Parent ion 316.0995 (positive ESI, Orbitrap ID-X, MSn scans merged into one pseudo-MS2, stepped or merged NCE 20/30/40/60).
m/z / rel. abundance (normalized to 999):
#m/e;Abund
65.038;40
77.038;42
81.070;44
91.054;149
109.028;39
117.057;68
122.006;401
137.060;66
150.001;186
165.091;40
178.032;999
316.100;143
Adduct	[M+H]+
Formula	C17H17NO3S
Smiles	c1cc(OCC)ccc1OCCSc1nc2ccccc2o1
